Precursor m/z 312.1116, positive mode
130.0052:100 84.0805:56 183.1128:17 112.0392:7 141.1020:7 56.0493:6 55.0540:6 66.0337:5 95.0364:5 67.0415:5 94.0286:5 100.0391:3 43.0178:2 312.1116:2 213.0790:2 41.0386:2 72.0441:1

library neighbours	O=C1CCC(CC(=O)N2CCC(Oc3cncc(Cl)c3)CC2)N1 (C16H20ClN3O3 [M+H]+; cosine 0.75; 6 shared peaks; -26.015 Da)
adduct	[M+H]+
candidate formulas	C11H19ClFN3O4 (-1.6 ppm), C14H18ClN3O3 (+2.1 ppm), C10H19F2N5S2 (-2.2 ppm), C13H23Cl2NO3 (-3.8 ppm), C20H13N3O (-4.9 ppm); 19 CHNOPSFCl formulas within 5 ppm
formula	C14H18ClN3O3
diagnostic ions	84.0805 = tetrahydropyridinium (piperidine type)
smiles	CC(=O)NCC(=O)N1CCC(Oc2ccncc2Cl)CC1
instrument	Orbitrap ID-X, MSn scans merged into one pseudo-MS2
collision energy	stepped or merged NCE 15/20/40/60
